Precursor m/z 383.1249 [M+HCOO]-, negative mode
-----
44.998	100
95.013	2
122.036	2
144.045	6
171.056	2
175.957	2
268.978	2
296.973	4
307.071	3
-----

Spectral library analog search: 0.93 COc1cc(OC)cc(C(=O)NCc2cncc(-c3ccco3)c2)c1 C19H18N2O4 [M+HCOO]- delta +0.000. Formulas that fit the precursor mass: C19H18N2O4 (+0.1 ppm), C9H16F2N8O4 (+1.3 ppm), C12H18N8O2S (-1.9 ppm), C14H21F3N2O2S (-2.6 ppm), C12H15F5N6 (-3.4 ppm); 36 CHNOPSFCl formulas within 5 ppm. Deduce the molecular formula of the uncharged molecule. C19H18N2O4. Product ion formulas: 307.071 C17H11N2O4-. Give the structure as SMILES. COc1cc(OC)cc(C(=O)NCc2ccc(-c3ccoc3)nc2)c1. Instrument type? Orbitrap ID-X. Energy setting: 60% (normalized).
